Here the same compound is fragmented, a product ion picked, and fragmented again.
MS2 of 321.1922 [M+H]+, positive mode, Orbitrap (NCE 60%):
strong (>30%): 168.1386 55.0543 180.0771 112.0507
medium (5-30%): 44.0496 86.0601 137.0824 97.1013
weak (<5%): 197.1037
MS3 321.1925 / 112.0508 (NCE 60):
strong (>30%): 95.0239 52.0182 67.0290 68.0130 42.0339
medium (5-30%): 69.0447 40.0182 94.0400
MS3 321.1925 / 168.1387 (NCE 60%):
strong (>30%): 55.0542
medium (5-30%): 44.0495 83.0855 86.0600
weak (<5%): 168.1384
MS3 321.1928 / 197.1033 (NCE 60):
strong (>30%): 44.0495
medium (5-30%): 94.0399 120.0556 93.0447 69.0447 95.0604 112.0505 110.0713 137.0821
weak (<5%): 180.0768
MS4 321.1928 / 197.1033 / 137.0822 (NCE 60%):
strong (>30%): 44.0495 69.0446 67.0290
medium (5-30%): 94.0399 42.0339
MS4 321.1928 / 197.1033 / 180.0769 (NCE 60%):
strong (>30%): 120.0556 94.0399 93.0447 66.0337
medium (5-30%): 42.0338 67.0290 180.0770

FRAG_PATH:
C16H25N4O3+, minus C12H19NO2 gives C4H6N3O+
C16H25N4O3+, minus C6H7N3O2 gives C10H18NO+
C16H25N4O3+, minus C8H12O gives C8H13N4O2+, minus C2H4O2 gives C6H9N4+
C16H25N4O3+, minus C8H12O gives C8H13N4O2+, minus H3N gives C8H10N3O2+
formula	C16H24N4O3
smiles	C(CNC(=O)CC1CCCCC1)Nc1ccnc(C(=O)OC)n1
